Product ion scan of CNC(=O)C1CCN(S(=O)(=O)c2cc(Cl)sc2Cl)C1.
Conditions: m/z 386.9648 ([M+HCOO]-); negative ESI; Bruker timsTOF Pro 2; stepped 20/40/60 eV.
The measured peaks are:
>30%: 340.960 [C10H11Cl2N2O3S2-]
5-30%: 114.940 [C4ClS-], 304.982 [C10H10ClN2O3S2-]
<5%: 80.980 [C4HS-]
CCS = 186.4
